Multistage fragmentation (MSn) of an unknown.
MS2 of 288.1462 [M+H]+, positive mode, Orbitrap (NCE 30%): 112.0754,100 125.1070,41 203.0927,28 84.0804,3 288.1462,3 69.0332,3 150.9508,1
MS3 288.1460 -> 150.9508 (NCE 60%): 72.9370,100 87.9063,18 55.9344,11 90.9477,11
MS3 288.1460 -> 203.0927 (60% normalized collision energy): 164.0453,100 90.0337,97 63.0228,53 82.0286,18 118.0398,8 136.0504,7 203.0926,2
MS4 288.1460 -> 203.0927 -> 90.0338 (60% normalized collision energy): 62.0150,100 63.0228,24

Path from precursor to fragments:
C14H18N5O2+ -(C4H7NO)-> C10H11N4O+
- Composition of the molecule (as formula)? C14H17N5O2
- Canonical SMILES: CN(CCN1CCCC1=O)C(=O)c1cccc2ncnn12
